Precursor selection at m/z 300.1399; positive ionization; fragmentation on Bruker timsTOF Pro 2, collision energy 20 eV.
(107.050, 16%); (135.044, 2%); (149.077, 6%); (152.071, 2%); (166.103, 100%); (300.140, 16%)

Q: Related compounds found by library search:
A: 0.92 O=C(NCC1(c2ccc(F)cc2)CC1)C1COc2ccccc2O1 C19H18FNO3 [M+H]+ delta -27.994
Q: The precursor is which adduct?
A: [M+H]+
Q: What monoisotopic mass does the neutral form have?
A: 299.1322
Q: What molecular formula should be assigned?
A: C18H18FNO2
Q: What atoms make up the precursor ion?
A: C18H19FNO2+
Q: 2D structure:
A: O=C(Cc1ccccc1O)NCC1(c2ccc(F)cc2)CC1
